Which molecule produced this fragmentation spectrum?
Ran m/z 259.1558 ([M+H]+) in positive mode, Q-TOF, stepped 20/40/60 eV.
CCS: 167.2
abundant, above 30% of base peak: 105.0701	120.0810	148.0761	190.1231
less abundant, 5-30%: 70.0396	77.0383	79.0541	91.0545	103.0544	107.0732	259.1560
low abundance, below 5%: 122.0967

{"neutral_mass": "258.1481", "fragments": "190.1231 C12H16NO+; 148.0761 C9H10NO+; 120.0810 C8H10N+; 105.0701 C8H9+; 77.0383 C6H5+", "diagnostic_ions": "77.0383 = phenyl", "formula": "C14H18N4O", "rdbe": "8", "smiles": "Cc1ccc(NC(=O)CC(C)n2cncn2)c(C)c1"}
